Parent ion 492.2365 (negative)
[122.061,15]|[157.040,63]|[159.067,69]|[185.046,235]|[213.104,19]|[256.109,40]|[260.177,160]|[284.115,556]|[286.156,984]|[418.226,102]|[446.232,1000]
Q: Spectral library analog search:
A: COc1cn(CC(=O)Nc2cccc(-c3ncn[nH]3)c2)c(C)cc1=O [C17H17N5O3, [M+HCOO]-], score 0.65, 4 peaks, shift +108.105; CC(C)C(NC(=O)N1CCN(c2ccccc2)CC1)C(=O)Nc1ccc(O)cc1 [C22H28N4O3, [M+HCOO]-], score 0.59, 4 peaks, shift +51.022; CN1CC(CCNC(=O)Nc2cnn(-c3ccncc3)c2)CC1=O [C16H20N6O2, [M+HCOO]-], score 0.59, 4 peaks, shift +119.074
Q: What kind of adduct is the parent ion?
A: [M+HCOO]-
Q: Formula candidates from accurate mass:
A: C24H29N7O2 (+0.1 ppm), C24H37N3OS2 (+1.1 ppm), C14H35FN7O6P (+2.8 ppm), C17H34FN9S2 (+4.5 ppm); 61 CHNOPSFCl formulas within 5 ppm
Q: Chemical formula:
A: C24H29N7O2
Q: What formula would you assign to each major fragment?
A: 446.232 C24H28N7O2-, 286.156 C16H20N3O2-, 284.115 C14H14N5O2-
Q: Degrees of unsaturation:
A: 14
Q: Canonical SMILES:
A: CCCC(NC(=O)Cc1ccc(-n2cnnn2)cc1)C(=O)Nc1cccc(N2CCCC2)c1
Q: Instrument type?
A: Orbitrap ID-X
Q: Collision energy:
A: 20% (normalized)
